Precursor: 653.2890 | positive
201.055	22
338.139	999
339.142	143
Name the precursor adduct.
[2M+Na]+
What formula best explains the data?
C16H18FN5O
Molecular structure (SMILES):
O=C(Nc1ccn(-c2ncccc2F)n1)C12CCCN1CCC2
MS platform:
Bruker timsTOF Pro 2
Which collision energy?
40 eV
CCS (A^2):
248.1
